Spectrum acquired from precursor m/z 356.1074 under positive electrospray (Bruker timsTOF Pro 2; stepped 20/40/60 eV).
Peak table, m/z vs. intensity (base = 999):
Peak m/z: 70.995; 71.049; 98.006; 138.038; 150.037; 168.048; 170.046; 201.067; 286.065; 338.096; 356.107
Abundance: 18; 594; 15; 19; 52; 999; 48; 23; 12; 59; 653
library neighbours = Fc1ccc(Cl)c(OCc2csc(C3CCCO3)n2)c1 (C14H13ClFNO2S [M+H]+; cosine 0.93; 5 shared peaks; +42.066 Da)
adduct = [M+H]+
candidate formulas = C16H11F2N7O (+2.3 ppm), C14H16F2N5O2P (-2.4 ppm), C18H17N3O3S (+3.0 ppm), C10H22ClN7OS2 (-4.1 ppm), C9H20F3N3O6S (-6.7 ppm); 94 CHNOPSFCl formulas within 10 ppm
formula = C18H17N3O3S
precursor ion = C18H18N3O3S+
groups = benzene ring; thiazole; pyrimidine
smiles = c1cnc(Oc2cccc(OCc3csc(C4CCCO4)n3)c2)nc1
